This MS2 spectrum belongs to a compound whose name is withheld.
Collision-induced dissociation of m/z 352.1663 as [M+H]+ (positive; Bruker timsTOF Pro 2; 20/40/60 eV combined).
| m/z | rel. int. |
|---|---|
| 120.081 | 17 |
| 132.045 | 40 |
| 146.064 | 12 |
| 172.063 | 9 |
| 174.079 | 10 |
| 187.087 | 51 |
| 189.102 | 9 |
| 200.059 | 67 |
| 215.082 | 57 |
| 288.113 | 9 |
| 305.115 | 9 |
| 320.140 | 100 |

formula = C20H21N3O3
smiles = COCc1cccc(NC(=O)c2cn(C)nc2-c2ccccc2OC)c1
name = N-[3-(methoxymethyl)phenyl]-3-(2-methoxyphenyl)-1-methyl-1H-pyrazole-4-carboxamide
